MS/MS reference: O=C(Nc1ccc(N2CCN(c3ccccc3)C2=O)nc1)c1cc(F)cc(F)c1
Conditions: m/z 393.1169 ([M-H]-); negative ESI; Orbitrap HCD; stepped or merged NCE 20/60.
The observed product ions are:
> 30 %: [93.014	113.020	393.117]
5–30 %: [41.998	118.065	160.051]
≤ 5 %: [111.025]
